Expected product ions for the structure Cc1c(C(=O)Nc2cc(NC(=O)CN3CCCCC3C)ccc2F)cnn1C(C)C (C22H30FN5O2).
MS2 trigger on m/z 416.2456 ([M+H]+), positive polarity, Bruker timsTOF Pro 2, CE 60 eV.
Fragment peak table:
s, over 30%: 112.1126 [C7H14N+]. m, 5 to 30%: 84.0807 [C5H10N+] 109.0400 [C5H5N2O+]. w, up to 5%: 83.0856 [C6H11+].
